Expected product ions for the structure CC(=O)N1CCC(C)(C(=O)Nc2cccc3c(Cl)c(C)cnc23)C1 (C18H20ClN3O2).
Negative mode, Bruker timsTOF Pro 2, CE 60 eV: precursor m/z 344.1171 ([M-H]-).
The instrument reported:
95.053/0.04
112.077/0.08
122.059/0.07
180.031/0.04
191.038/1.00
CCS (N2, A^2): 186.2
